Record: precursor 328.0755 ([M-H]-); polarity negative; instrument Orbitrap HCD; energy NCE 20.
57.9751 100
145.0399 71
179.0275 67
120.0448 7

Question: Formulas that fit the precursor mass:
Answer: C16H15N3O3S (-1.9 ppm), C11H18F2NO6P (-3.7 ppm), C16H12FN3O4 (+4.8 ppm); 38 CHNOPSFCl formulas within 5 ppm
Question: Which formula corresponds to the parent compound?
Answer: C16H15N3O3S
Question: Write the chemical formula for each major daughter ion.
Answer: 179.0275 C8H7N2OS-, 145.0399 C8H5N2O-, 120.0448 C7H6NO-, 57.9751 CNS-
Question: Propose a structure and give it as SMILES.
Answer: COc1cccc(NC(=O)NC(=S)NC(=O)c2ccccc2)c1
